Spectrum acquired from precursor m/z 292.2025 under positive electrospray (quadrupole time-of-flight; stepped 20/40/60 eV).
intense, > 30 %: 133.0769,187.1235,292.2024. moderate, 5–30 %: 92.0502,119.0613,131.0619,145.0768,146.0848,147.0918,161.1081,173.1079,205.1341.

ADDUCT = [M+H]+
FORMULA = C16H25N3O2
GROUPS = amide, alcohol, aniline nitrogen, benzene ring, piperidine
SMILES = CCCNC(=O)CNc1ccccc1N1CCC(O)CC1
